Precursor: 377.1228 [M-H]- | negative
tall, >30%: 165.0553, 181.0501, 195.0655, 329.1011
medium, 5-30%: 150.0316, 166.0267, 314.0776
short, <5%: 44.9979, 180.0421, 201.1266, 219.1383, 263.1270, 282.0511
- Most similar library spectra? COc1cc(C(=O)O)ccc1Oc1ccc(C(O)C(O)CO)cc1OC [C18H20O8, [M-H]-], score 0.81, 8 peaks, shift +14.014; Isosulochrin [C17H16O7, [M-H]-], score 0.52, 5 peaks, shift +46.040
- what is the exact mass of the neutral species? 378.1315
- What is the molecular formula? C19H22O8
- What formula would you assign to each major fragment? 329.1011 C18H17O6-; 314.0776 C17H14O6-; 263.1270 C15H19O4-; 195.0655 C10H11O4-; 181.0501 C9H9O4-; 166.0267 C8H6O4-; 165.0553 C9H9O3-; 150.0316 C8H6O3-
- What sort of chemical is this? Lignans, neolignans and related compounds
- Assigned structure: COC(=O)c1ccc(OC(CO)C(O)c2ccc(O)c(OC)c2)c(OC)c1
- Which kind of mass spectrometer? Orbitrap ID-X
- Energy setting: 20% (normalized)
